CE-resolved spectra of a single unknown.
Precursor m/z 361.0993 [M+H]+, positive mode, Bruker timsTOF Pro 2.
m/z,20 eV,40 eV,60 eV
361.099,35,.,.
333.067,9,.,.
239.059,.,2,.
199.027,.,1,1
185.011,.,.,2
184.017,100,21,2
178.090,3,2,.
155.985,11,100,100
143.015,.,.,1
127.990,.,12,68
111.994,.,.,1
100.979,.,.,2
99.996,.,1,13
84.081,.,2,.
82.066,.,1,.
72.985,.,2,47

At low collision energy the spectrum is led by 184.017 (C8H7ClNO2+); at high energy, 155.985 (C6H3ClNO2+) takes over.
Annotate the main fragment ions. 184.017 C8H7ClNO2+, 155.985 C6H3ClNO2+, 127.990 C5H3ClNO+, 99.996 C4H3ClN+. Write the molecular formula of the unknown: C15H21ClN2O4S. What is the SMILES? CCOc1ncc(C(=O)N2CCC(S(=O)(=O)CC)CC2)cc1Cl.
